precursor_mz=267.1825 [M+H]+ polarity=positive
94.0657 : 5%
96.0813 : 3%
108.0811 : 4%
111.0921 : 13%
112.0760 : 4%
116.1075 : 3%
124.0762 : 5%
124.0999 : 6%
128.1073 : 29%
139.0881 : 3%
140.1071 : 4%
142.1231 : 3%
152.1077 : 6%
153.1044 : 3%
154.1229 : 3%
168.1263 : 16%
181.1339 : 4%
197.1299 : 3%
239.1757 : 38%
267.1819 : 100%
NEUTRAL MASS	266.1743
CANDIDATE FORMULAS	C10H23FN4O3 (-0.7 ppm), C11H27N2O3P (-2.7 ppm), C13H22N4O2 (+3.6 ppm), C10H26N4O2S (-9.1 ppm); 7 CHNOPSFCl formulas within 10 ppm
FORMULA	C13H22N4O2
SMILES	CC1CN(Cc2cn(C3CCOC3)nn2)CC(C)O1
NAME	(2R,6S)-2,6-dimethyl-4-({1-[(3R)-oxolan-3-yl]-1H-1,2,3-triazol-4-yl}methyl)morpholine
INSTRUMENT	Bruker timsTOF Pro 2
COLLISION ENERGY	20 eV
CCS	167.2
